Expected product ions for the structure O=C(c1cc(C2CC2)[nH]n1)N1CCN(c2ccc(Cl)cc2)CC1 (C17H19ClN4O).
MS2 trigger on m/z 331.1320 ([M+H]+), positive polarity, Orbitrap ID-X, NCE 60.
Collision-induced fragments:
Product m/z	53.0019	53.0383	77.0382	79.0539	95.0488	105.0444	119.0727	134.0711	135.0551	153.0657	154.0417	178.0977	197.0842
abundance	6	5	3	4	28	10	2	5	7	100	5	2	5
ann	C3HO+	C4H5+	C6H5+	C6H7+	-	C6H5N2+	C8H9N+	C7H8N3+	C7H7N2O+	-	C8H9ClN+	C9H12N3O+	C10H14ClN2+
